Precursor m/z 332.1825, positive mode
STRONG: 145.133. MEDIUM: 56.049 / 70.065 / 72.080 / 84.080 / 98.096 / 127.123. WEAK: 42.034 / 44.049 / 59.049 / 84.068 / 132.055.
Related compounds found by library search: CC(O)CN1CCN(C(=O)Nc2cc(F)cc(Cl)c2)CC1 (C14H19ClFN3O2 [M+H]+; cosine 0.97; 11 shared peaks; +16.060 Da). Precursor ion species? [M+H]+. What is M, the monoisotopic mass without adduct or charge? 331.1757. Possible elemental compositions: C15H21N7O2 (-1.4 ppm), C17H24F3NO2 (-2.1 ppm), C14H25N3O6 (+2.7 ppm); 15 CHNOPSFCl formulas within 5 ppm. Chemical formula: C15H21N7O2. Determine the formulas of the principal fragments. 145.133 C7H17N2O+, 127.123 C7H15N2+, 98.096 C6H12N+, 84.080 C5H10N+, 84.068 C4H8N2+, 72.080 C4H10N+, 70.065 C4H8N+, 56.049 C3H6N+. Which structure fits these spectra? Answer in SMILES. N(C(=O)N1CCN(CC(C)O)CC1)c1ccc(-n2cnnn2)cc1. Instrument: Orbitrap ID-X. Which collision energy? merged NCE 15/20/60.
